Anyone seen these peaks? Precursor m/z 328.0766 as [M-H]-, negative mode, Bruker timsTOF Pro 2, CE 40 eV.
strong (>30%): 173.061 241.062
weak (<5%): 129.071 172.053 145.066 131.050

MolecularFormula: C16H15N3O3S. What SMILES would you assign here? CCc1nnc(NC(=O)c2cc(=O)c3c(C)cc(C)cc3o2)s1.
